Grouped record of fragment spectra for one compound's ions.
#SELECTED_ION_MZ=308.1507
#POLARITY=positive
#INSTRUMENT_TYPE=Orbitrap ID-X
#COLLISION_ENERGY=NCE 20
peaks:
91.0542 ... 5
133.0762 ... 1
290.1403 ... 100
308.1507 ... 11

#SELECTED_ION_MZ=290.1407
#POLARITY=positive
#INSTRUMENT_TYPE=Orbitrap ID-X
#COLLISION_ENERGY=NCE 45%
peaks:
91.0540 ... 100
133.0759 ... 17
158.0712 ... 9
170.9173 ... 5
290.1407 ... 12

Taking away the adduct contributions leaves 307.1434 from 308.1507 as [M+H]+; 307.1440 from 290.1407 as [M+H-H2O]+.
Formula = C17H17N5O
Fragments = from the [M+H-H2O]+ precursor, 158.0712 C9H8N3+; 91.0540 C7H7+
Smiles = Nc1nc(NCc2ccccc2)nc(-c2ccccc2CO)n1
Name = Ogerin
